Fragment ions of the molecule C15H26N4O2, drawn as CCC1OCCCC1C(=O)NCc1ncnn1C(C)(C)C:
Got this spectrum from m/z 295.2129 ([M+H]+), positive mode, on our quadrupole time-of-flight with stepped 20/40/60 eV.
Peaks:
MZ: 71.0496 82.0405 95.0862 99.0670 113.0966 125.0464 141.0918 181.1092 221.1407 239.1511 295.2136
int: 3 13 6 38 11 3 5 7 18 100 5
